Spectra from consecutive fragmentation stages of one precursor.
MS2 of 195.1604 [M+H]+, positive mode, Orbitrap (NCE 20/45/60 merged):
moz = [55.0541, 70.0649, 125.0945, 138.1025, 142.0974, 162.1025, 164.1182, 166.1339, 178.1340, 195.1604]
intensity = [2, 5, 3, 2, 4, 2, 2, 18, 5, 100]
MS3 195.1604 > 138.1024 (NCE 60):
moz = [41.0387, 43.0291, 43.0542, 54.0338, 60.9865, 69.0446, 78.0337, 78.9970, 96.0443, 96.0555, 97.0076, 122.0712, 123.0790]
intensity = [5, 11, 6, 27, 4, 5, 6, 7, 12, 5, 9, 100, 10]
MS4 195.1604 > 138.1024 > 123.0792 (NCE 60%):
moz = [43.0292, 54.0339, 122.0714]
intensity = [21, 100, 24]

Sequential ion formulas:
C10H19N4+ -(C3H7N)-> C7H12N3+ -(CH3)-> C6H9N3+
{"formula": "C10H18N4", "smiles": "CC(C)c1nnc2n1CC(CN)CC2"}
